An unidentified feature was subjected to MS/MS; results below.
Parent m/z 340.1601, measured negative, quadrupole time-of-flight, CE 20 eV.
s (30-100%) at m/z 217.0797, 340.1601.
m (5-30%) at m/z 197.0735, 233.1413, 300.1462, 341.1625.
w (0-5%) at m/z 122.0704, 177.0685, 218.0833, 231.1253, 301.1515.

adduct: [M-H]-
neutral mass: 341.1663
precursor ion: C15H20F2N5O2-
fragments: 300.1462 C15H18N5O2-, 233.1413 C12H17N4O-, 217.0797 C9H11F2N2O2-, 197.0735 C9H10FN2O2-
formula: C15H21F2N5O2
rdbe: 7
groups: amide; piperidine
smiles: CN(C)c1cnc(C(=O)N2CCCCC2C(=O)NCC(F)F)cn1
